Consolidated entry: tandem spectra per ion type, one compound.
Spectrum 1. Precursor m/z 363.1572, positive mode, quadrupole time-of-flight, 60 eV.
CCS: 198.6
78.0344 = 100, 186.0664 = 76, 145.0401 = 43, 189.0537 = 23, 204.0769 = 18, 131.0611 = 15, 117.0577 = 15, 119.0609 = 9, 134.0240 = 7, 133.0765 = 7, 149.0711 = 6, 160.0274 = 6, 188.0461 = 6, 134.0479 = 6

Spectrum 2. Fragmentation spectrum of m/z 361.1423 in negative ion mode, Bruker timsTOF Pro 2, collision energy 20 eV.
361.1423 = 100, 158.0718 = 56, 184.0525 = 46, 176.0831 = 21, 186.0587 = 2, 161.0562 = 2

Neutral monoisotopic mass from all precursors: 362.1499 from 363.1572 as [M+H]+, 362.1496 from 361.1423 as [M-H]-.
{"formula": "C19H18N6O2", "fragments": "from the [M-H]- precursor, 184.0525 C10H6N3O-, 176.0831 C9H10N3O-, 158.0718 C9H8N3-", "smiles": "Cc1c(C(=O)Nc2ccc3oc(N(C)C)nc3c2)cnn1-c1ccccn1"}
